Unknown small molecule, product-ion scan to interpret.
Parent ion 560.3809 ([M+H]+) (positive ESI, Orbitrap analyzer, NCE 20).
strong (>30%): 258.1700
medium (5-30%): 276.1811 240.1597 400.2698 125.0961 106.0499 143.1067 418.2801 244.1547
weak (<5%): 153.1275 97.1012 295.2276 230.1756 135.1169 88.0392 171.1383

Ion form [M+H]+; neutral M computed as 560.3809 - 1.0073 = 559.3736.
Accurate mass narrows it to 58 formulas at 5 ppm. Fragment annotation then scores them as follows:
C30H49N5O5 +0.5 ppm, 97%
C30H57NO4S2 +1.3 ppm, 100%
C24H50N9O4P +2.3 ppm, 100%
C29H53NO9 +2.8 ppm, 100%
Tie-break: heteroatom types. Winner C29H53NO9 (+2.8 ppm, RDBE 4); runner-up C30H57NO4S2 needs more element kinds.
Top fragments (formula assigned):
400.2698 C21H38NO6+, loss of C8H16O3
276.1811 C13H26NO5+, loss of C16H28O4
258.1700 C13H24NO4+, loss of C16H30O5
240.1597 C13H22NO3+, loss of C16H32O6
125.0961 C8H13O+, loss of C21H41NO8
Bond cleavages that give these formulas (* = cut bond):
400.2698 *C(CCC(C)C)CC(=O)OC(CCCCC(C)C)CC(=O)NC(CO)C(=O)O
276.1811 *OC(CCCCC(C)C)CC(=O)NC(CO)C(=O)O
258.1700 *C(CCCCC(C)C)CC(=O)NC(CO)C(=O)O
Structure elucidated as CC(C)CCCCC(CC(=O)NC(CO)C(=O)O)OC(=O)CC(CCC(C)C)OC(=O)CC(O)CCC(C)C; its formula is C29H53NO9.
The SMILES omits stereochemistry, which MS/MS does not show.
